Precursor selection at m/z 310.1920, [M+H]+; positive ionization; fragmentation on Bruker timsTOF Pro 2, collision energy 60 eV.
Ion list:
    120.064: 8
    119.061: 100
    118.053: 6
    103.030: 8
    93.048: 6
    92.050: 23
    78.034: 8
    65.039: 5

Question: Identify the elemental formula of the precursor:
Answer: C19H24N3O+
Question: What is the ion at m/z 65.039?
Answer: C5H5+
Question: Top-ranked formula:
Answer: C19H23N3O
Question: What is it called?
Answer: 4-{[3-(hydroxymethyl)-3-phenylpiperidin-1-yl]methyl}-1-methyl-1H-pyrrole-2-carbonitrile
Question: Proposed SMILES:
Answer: Cn1cc(CN2CCCC(CO)(c3ccccc3)C2)cc1C#N
